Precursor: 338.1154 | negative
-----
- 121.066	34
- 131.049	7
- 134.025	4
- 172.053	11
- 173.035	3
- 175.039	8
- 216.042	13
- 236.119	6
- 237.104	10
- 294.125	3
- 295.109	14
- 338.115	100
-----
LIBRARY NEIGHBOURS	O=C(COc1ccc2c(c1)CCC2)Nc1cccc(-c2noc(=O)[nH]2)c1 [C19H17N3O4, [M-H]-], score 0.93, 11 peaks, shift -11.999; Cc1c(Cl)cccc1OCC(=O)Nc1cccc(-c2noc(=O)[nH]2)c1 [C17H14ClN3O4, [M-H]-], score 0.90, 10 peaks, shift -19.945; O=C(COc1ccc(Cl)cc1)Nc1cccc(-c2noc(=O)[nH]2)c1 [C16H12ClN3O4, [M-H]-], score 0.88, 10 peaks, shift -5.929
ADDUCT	[M-H]-
NEUTRAL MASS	339.1219
CANDIDATE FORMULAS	C10H19ClFN7O3 (+1.4 ppm), C18H17N3O4 (+2.3 ppm), C11H22N3O7P (+9.3 ppm); 61 CHNOPSFCl formulas within 10 ppm
FORMULA	C18H17N3O4
SMILES	Cc1ccc(C)c(OCC(=O)Nc2cccc(-c3noc(=O)[nH]3)c2)c1
INSTRUMENT	Bruker timsTOF Pro 2
COLLISION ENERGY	20/40/60 eV combined
CCS	190.2
